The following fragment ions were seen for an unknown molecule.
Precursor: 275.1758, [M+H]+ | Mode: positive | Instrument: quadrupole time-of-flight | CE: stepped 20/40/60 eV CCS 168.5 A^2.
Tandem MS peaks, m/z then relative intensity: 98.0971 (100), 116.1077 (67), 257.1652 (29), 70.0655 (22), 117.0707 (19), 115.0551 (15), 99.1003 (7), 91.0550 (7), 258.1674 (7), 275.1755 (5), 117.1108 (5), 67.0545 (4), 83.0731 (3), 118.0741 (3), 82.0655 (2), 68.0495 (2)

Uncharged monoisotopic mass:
274.1681
Molecular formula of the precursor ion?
C16H23N2O2+
List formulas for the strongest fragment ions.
257.1652 C16H21N2O+, 117.0707 C9H9+, 116.1077 C6H14NO+, 98.0971 C6H12N+, 70.0655 C4H8N+
What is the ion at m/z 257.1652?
C16H21N2O+
Which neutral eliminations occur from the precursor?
H2O (water) to 257.1652
Which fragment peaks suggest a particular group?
91.0550 = benzyl/tropylium
Formula:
C16H22N2O2
Degree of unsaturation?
7
Substructure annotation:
alcohol, urea, benzene ring
SMILES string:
CN(CC1(O)CCC1)C(=O)NC1Cc2ccccc2C1
